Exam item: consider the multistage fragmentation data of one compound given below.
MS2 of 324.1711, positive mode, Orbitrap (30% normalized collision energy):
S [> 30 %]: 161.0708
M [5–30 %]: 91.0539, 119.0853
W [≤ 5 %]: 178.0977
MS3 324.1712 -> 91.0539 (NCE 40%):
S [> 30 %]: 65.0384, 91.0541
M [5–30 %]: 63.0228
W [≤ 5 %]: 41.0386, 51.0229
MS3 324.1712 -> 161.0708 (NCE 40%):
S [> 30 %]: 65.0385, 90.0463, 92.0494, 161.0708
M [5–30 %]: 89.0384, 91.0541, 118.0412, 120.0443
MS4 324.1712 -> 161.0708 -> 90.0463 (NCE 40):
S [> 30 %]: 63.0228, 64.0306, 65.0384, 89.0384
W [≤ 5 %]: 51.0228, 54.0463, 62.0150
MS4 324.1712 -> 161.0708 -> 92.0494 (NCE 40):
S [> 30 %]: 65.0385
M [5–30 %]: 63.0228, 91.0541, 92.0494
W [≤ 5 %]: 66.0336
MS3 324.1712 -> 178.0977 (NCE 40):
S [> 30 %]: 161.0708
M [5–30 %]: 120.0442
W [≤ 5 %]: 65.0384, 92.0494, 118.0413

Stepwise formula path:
C19H22N3O2+ -(C12H15N3O2)-> C7H7+
C19H22N3O2+ -(C10H13NO)-> C9H9N2O+ -(C2H3N2O)-> C7H6+
C19H22N3O2+ -(C10H10O)-> C9H12N3O+
- Ionization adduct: [M+H]+
- Empirical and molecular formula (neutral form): C19H21N3O2
- Elucidated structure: CCC(C(=O)NCc1cc(-c2ccco2)n(C)n1)c1ccccc1
